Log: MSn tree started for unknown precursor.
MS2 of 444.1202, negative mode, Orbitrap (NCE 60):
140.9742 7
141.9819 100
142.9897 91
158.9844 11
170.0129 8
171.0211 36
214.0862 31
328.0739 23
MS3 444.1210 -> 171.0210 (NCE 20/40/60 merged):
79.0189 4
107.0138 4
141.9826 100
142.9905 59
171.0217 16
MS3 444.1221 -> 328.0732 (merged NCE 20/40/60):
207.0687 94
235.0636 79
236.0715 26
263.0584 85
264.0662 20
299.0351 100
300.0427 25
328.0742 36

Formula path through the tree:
C23H23ClNO6- -(C15H15NO4)-> C8H8ClO2-
C23H23ClNO6- -(C5H8O3)-> C18H15ClNO3-
ADDUCT	[M-H]-
FORMULA	C23H24ClNO6
SMILES	CCOc1cc(C2C3=C(CCCC3=O)NC3=C2C(=O)CCC3)cc(Cl)c1OCC(=O)O
